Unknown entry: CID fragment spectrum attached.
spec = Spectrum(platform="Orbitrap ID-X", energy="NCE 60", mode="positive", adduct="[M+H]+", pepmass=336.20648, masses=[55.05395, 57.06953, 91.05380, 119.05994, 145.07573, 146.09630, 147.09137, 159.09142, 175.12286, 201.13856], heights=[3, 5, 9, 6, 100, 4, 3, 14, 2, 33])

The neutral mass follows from [M+H]+ as 336.20648 - 1.0073 = 335.1992 Da.
Mass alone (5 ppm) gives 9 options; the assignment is C21H25N3O, error -1.7 ppm, RDBE 11.
Identify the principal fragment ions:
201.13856 C13H17N2+, loss of C8H9NO
159.09142 C10H11N2+, loss of C11H15NO
146.09630 C10H12N+, loss of C11H14N2O
145.07573 C9H9N2+, loss of C12H17NO
119.05994 C7H7N2+, loss of C14H19NO
91.05380 C7H7+, loss of C14H19N3O; benzyl/tropylium
57.06953 C4H9+, loss of C17H17N3O; butyl cation
Confirmed: CC(C)Cn1c(C(C)NC(=O)Cc2ccccc2)nc2ccccc21 (C21H25N3O).
